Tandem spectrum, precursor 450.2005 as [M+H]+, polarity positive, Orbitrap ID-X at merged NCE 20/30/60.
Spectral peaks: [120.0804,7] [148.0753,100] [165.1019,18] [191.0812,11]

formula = C23H26F3N3O3
groups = urea; benzene ring; pyridine; trifluoromethyl
smiles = O=C(NCc1cc2c([nH]c1=O)CCC2)NC(c1cccc(C(F)(F)F)c1)C1CCOCC1
